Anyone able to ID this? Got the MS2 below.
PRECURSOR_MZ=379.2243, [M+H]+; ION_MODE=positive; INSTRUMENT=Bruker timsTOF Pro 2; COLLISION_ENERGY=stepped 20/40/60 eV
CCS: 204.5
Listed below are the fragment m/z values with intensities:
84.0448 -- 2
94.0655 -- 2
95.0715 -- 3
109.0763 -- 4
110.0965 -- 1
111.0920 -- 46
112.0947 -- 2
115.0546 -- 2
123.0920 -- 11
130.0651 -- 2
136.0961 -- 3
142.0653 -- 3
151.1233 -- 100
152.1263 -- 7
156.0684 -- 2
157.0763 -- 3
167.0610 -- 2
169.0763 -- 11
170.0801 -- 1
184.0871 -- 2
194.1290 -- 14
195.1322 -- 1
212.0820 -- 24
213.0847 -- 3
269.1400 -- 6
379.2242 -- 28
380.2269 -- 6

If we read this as [M+H]+, the neutral should be 379.2243 - 1.0073 = 378.2170 Da.
47 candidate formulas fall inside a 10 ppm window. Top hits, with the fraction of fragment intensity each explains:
C13H28ClFN10 -0.2 ppm, 76%
C21H26N6O +0.6 ppm, 90%
C18H27FN6O2 -2.5 ppm, 80%
C19H31N4O2P -3.8 ppm, 80%
C18H30N6OS -8.3 ppm, 78%
Note: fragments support C21H26N6O best. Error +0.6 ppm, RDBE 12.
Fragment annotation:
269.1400 C15H17N4O+, loss of C6H10N2
212.0820 C12H10N3O+, loss of C9H17N3
194.1290 C10H16N3O+, loss of C11H11N3
169.0763 C11H9N2+, loss of C10H18N4O
151.1233 C9H15N2+, loss of C12H12N4O
123.0920 C7H11N2+, loss of C14H16N4O
111.0920 C6H11N2+, loss of C15H16N4O
Fragment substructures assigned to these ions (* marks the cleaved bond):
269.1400 *C(CC)NC(=O)N1Cc2cnn(-c3ccccc3)c2C1
212.0820 *C(=O)N1Cc2cnn(-c3ccccc3)c2C1
194.1290 *C(=O)NC(CC)c1c(C)nn(C)c1C
169.0763 *Cc1cnn(-c2ccccc2)c1C*
Spectrum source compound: CCC(NC(=O)N1Cc2cnn(-c3ccccc3)c2C1)c1c(C)nn(C)c1C, C21H26N6O.
